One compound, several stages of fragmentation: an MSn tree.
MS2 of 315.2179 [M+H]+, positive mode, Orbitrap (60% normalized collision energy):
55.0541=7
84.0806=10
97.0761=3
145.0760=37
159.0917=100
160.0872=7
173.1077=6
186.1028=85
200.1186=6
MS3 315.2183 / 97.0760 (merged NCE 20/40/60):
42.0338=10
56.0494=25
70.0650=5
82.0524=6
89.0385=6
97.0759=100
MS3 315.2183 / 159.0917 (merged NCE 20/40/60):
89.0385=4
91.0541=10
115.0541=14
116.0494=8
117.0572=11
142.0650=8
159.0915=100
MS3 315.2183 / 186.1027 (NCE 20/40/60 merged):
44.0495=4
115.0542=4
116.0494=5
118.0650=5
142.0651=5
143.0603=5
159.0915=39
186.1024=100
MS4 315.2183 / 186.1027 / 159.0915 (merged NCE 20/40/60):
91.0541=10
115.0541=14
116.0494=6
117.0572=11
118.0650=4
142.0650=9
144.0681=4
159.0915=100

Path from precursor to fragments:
C18H27N4O+, minus C13H18N2O gives C5H9N2+
C18H27N4O+, minus C7H15NO gives C11H12N3+, minus CHN gives C10H11N2+
FORMULA	C18H26N4O
SMILES	C1CN(c2ncnc3ccc(C)cc23)C(C)CN1CC(C)(C)O
